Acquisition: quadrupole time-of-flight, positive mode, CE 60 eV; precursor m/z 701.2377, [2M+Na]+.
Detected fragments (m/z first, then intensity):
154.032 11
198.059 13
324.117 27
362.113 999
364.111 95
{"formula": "C17H22ClNO4", "fragments": "362.113 C17H22ClNNaO4+"}
